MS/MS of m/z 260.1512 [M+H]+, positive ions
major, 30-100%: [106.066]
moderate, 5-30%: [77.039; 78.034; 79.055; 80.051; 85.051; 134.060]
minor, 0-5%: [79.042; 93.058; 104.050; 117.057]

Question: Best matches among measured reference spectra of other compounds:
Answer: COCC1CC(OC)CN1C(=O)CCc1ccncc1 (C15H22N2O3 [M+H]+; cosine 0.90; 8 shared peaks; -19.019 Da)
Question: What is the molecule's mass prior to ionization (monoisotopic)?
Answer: 259.1433
Question: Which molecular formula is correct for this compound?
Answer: C13H17N5O
Question: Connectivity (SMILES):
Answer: CC(C)n1ncnc1NC(=O)CCc1ccncc1
Question: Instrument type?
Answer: Bruker timsTOF Pro 2
Question: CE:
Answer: 60 eV
Question: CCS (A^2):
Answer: 164.4
